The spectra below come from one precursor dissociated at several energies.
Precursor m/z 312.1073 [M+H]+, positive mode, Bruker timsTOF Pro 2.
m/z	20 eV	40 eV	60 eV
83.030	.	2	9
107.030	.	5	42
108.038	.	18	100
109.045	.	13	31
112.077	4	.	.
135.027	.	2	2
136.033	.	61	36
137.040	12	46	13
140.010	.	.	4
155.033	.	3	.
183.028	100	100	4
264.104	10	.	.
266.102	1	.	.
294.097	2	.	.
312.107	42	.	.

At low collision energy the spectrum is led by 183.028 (C9H8FOS+); at high energy, 108.038 (C7H5F+) takes over.
1. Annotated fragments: 264.104 C14H15FNO3+; 183.028 C9H8FOS+; 137.040 C8H6FO+; 136.033 C8H5FO+; 109.045 C7H6F+; 108.038 C7H5F+; 107.030 C7H4F+
2. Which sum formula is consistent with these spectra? C15H18FNO3S
3. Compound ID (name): 1-{4-fluoro-3-[(methylsulfanyl)methyl]benzoyl}piperidine-4-carboxylic acid
4. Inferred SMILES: CSCc1cc(C(=O)N2CCC(C(=O)O)CC2)ccc1F
